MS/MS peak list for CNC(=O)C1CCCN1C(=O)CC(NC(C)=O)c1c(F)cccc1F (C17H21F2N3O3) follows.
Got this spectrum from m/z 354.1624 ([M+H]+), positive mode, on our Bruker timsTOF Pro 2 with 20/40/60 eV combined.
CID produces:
- major, >30%: 70.065; 129.103; 142.047; 167.031
- moderate, 5-30%: 119.030; 139.036; 184.058; 226.068; 236.088; 264.084; 323.120; 354.163
